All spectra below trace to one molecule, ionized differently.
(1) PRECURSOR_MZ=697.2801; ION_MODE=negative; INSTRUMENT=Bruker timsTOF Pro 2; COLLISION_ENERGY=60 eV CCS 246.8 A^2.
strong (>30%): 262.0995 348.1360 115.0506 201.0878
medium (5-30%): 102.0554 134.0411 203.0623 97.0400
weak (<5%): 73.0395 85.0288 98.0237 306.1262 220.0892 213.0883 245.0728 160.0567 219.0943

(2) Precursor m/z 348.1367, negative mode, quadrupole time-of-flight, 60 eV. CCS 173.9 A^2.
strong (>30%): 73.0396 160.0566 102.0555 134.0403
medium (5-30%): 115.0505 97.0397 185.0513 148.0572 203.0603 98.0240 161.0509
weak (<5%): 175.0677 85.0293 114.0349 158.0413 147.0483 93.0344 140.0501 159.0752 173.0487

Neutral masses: 349.1437 from 697.2801 as [2M-H]-, 349.1440 from 348.1367 as [M-H]-.
What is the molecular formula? C17H20FN3O4
Major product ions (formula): from the [2M-H]- precursor, 348.1360 C17H19FN3O4-; 262.0995 C13H13FN3O2-; 201.0878 C8H13N2O4-; 115.0506 C4H7N2O2-; 102.0554 C4H8NO2-
Proposed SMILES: c1[nH]c2cc(F)ccc2c1CC(NC(C)=O)C(=O)NCC(C)C(=O)O
